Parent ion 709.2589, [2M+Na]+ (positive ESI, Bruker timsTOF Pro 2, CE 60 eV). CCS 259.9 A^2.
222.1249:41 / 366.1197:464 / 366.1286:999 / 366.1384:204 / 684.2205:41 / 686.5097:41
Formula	C18H21N3O2S
Groups	amide; tertiary amine; benzene ring; furan; thiazole
Smiles	CCC(NC(=O)c1oc2ccccc2c1CN(C)C)c1nccs1
Name	3-[(dimethylamino)methyl]-N-[1-(1,3-thiazol-2-yl)propyl]-1-benzofuran-2-carboxamide
